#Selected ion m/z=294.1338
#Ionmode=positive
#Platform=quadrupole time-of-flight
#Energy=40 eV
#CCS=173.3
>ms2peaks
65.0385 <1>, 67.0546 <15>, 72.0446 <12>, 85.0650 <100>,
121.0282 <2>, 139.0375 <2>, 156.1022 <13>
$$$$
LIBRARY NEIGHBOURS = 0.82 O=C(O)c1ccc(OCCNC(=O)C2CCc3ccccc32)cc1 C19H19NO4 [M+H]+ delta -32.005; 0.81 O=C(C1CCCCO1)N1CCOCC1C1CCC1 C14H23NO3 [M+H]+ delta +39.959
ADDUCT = [M+H]+
CANDIDATE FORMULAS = C11H15F4N5 (+0.6 ppm), C15H19NO5 (+0.7 ppm), C9H20N5O4P (+4.2 ppm), C13H24FNOS2 (-6.2 ppm); 23 CHNOPSFCl formulas within 10 ppm
FORMULA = C15H19NO5
FRAGMENTS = 156.1022 C8H14NO2+; 85.0650 C5H9O+; 72.0446 C3H6NO+; 67.0546 C5H7+
SMILES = O=C(O)c1ccc(OCCNC(=O)C2CCCCO2)cc1
